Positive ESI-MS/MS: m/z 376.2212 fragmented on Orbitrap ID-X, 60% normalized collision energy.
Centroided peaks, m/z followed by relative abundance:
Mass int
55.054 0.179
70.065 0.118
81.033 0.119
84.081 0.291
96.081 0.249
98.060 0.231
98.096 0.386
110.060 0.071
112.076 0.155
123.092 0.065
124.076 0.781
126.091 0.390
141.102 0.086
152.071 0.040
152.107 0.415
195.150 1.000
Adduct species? [M+H]+
Deduce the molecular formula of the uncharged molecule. C18H28F3N3O2
Structure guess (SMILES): O=C(NCC1CC1)C1CCCN(CC(=O)N2CCCC(C(F)(F)F)C2)C1
